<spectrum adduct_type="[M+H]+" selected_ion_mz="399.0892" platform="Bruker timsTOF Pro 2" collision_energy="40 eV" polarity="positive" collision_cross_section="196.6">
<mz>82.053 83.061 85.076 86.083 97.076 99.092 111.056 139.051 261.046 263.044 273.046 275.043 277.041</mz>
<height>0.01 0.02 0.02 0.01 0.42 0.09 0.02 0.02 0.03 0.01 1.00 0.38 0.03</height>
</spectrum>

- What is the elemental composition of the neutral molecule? C16H19ClN4O4S
- Which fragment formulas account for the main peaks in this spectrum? 273.046 C11H14ClN2O2S+, 99.092 C5H11N2+, 97.076 C5H9N2+
- Which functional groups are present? amide; tertiary amine; sulfonamide; benzene ring; piperazine; aryl chloride
- Candidate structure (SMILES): Cc1cc(NC(=O)CN2CCN(S(=O)(=O)c3ccc(Cl)cc3)CC2)no1
